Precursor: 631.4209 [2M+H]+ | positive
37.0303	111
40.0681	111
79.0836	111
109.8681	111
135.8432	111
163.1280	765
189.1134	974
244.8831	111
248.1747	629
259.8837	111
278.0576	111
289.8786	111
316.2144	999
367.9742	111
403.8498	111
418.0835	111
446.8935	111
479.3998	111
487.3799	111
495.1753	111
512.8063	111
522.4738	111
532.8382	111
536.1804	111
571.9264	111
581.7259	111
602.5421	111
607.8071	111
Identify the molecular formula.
C17H25N5O
What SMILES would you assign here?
CC(C)c1nc2c([nH]1)CC(C(=O)NCCCn1cccn1)CC2
Compound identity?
2-(propan-2-yl)-N-[3-(1H-pyrazol-1-yl)propyl]-4,5,6,7-tetrahydro-1H-1,3-benzodiazole-6-carboxamide
Instrument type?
Bruker timsTOF Pro 2
Which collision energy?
60 eV
Collision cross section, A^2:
240.4
